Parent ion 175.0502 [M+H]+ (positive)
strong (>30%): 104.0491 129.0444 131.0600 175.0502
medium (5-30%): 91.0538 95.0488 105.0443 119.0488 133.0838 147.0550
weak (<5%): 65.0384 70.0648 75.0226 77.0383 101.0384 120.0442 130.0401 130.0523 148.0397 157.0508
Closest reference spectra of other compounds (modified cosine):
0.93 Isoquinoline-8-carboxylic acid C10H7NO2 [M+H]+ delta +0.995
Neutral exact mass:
174.0429
Write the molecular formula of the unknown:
C9H6N2O2
Which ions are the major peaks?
147.0550 C8H7N2O+; 131.0600 C8H7N2+; 130.0523 C8H6N2+; 129.0444 C8H5N2+; 77.0383 C6H5+
Identify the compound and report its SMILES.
O=C(O)c1ccc2nccnc2c1
Compound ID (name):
Quinoxaline-6-carboxylic acid
Which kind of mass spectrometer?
Orbitrap ID-X
CE:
NCE 45%
